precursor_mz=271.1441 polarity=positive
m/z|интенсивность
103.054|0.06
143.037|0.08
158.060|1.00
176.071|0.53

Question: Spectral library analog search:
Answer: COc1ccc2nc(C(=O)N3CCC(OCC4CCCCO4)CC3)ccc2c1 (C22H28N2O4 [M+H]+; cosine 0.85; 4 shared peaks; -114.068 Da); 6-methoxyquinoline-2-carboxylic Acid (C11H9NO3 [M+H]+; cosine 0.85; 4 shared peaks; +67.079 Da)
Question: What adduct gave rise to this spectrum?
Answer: [M+H]+
Question: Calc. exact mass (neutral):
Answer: 270.1368
Question: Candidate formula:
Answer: C16H18N2O2
Question: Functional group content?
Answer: amide, methoxy, benzene ring, pyridine, piperidine
Question: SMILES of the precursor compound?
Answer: COc1ccc2nc(C(=O)N3CCCCC3)ccc2c1
Question: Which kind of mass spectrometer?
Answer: Orbitrap ID-X
Question: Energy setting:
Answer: NCE 60%
